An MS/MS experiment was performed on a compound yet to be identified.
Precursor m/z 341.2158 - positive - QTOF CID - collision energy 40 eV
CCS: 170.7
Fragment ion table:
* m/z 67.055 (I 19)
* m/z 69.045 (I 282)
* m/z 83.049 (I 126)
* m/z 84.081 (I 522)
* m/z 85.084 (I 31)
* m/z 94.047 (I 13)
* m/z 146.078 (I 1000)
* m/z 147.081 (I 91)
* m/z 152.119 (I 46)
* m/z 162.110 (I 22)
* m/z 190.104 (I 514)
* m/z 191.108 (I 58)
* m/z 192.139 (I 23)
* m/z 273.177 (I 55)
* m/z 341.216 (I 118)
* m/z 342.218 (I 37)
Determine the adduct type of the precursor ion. [M+H]+
Molecular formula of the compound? C17H26F2N4O
Candidate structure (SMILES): O=C(CC1CCN(CC(F)F)CC1)NC1CCCC1n1ccnc1
